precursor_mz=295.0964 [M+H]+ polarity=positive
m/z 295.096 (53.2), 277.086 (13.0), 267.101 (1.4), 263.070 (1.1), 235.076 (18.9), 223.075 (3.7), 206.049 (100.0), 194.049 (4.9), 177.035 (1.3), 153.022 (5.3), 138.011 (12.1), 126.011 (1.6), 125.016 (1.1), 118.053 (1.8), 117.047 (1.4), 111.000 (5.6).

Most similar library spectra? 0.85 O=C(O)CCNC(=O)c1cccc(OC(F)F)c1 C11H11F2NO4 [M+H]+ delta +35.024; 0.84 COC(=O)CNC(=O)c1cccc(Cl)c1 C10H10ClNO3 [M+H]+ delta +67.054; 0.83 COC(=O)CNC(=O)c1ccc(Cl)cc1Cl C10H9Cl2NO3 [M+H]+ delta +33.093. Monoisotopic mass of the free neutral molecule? 294.0884. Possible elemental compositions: C6H14F4N6OS (+1.8 ppm), C13H15ClN4O2 (+2.6 ppm), C19H10N4 (-4.8 ppm), C7H16F2N2O8 (+5.6 ppm); 47 CHNOPSFCl formulas within 10 ppm. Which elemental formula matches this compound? C13H15ClN4O2. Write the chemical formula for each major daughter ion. 277.086 C13H14ClN4O+; 235.076 C11H12ClN4+; 206.049 C10H9ClN3+; 194.049 C9H9ClN3+; 111.000 C6H4Cl+. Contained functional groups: amide; methoxy; benzene ring; aryl chloride. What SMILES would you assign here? c1(Cl)ccc(-c2n[nH]c(CCNC(=O)COC)n2)cc1. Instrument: Bruker timsTOF Pro 2. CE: stepped 20/40/60 eV. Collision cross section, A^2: 168.9.
